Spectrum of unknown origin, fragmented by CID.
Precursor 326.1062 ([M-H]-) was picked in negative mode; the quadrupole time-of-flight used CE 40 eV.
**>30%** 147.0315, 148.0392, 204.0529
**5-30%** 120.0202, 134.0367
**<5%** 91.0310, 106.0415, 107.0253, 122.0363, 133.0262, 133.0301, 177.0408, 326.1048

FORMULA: C16H14FN5O2
GROUPS: amide; benzene ring; pyrazole; pyrimidine; aryl fluoride
SMILES: Cn1nc(C(=O)N2CC(c3ccccc3F)C2)c2nc[nH]c(=O)c21
